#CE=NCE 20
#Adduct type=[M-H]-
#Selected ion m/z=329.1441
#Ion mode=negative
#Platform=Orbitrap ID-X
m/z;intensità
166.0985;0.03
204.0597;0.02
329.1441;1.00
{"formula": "C17H22N4OS", "smiles": "Cc1cc(C)cc(-c2nnc(NC(=O)CCC3CCNC3)s2)c1"}
